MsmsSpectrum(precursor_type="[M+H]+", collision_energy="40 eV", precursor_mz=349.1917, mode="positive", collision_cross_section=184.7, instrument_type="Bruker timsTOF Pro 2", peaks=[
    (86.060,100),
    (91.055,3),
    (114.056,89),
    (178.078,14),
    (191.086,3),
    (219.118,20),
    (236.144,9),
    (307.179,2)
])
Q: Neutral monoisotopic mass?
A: 348.1838
Q: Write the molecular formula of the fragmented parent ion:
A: C22H25N2O2+
Q: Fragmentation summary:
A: 236.144 C17H18N+, 219.118 C17H15+, 178.078 C14H10+, 114.056 C5H8NO2+, 91.055 C7H7+, 86.060 C4H8NO+
Q: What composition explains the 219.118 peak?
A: C17H15+
Q: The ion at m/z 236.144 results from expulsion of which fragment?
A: C5H7NO2
Q: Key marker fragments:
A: 91.055 = benzyl/tropylium
Q: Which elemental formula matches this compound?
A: C22H24N2O2
Q: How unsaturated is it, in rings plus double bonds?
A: 12
Q: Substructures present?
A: amide; benzene ring
Q: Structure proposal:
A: C12c3ccccc3C(CC1CNC(=O)CN(C)C(C)=O)c1ccccc12
